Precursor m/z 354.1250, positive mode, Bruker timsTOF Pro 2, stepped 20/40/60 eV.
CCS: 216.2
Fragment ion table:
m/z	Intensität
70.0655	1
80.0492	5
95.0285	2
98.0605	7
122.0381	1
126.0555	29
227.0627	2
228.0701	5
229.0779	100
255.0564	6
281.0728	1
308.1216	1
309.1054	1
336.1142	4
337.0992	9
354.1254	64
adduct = [M+H]+
neutral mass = 353.1176
precursor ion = C19H17FN3O3+
fragments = 337.0992 C19H14FN2O3+; 229.0779 C13H10FN2O+; 126.0555 C6H8NO2+
neutral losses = H3N (ammonia) to 337.0992
formula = C19H16FN3O3
rdbe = 13
groups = amide, lactam, benzene ring, aryl fluoride
smiles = O=C1CC(C(=O)Nc2ccc3nc(-c4ccc(F)cc4)oc3c2)CCN1
